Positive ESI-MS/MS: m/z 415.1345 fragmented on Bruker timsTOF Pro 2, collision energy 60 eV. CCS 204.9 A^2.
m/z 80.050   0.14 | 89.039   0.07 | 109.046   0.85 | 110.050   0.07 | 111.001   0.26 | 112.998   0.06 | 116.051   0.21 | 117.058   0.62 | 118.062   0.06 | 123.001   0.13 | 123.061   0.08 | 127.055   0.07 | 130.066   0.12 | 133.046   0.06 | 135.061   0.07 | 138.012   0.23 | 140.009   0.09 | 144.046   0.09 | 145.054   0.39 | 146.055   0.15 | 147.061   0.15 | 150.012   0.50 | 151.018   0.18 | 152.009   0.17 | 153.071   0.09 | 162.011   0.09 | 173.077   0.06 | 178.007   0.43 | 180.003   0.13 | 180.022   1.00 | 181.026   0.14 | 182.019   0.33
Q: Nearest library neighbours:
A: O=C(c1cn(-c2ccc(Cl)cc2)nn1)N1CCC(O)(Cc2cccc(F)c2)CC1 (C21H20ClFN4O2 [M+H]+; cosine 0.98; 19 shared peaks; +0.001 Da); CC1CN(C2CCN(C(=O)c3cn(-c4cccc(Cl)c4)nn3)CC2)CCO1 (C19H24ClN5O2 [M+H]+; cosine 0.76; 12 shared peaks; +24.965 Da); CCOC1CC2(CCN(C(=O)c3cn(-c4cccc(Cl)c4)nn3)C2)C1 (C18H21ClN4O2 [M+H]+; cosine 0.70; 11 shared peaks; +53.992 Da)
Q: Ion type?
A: [M+H]+
Q: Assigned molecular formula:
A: C21H20ClFN4O2
Q: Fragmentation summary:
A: 153.071 C9H10FO+, 147.061 C10H8F+, 109.046 C7H6F+
Q: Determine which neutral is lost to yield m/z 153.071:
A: C12H11ClN4O
Q: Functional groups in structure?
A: amide; alcohol; benzene ring; piperidine; aryl fluoride; aryl chloride
Q: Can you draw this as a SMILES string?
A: O=C(c1cn(-c2ccc(Cl)cc2)nn1)N1CCC(O)(Cc2ccc(F)cc2)CC1
Q: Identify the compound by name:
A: 1-[1-(4-chlorophenyl)-1H-1,2,3-triazole-4-carbonyl]-4-[(4-fluorophenyl)methyl]piperidin-4-ol
